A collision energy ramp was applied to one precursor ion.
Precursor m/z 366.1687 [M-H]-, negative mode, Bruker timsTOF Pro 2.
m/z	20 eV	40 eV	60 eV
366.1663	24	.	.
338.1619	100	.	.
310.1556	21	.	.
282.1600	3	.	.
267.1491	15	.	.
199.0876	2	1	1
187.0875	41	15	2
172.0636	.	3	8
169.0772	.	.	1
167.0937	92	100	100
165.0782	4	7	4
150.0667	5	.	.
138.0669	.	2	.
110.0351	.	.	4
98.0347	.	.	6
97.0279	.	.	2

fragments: 167.0937 C7H11N4O-
formula: C18H21N7O2
smiles: CCc1ccccc1-n1cc(C(=O)N2CCCC(c3nc(=O)[nH][nH]3)C2)nn1
